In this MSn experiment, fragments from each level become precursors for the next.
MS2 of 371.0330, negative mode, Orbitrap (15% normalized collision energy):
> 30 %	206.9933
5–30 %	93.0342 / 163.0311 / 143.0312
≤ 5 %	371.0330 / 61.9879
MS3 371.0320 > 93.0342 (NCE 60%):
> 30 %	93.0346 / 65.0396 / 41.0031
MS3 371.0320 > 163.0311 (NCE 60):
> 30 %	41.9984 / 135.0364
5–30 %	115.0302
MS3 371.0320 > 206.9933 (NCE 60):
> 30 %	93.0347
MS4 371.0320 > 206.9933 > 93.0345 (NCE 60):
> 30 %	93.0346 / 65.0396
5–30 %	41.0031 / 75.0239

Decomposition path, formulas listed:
C15H10F3N2O4S- -(C9H5F3N2O3S)-> C6H5O-
C15H10F3N2O4S- -(C7H6F2O3S)-> C8H4FN2O-
C15H10F3N2O4S- -(C8H5FN2O)-> C7H5F2O3S- -(CF2O2S)-> C6H5O-
adduct	[M-H]-
formula	C15H11F3N2O4S
smiles	O=C1CN(S(=O)(=O)c2ccccc2OC(F)F)c2cccc(F)c2N1
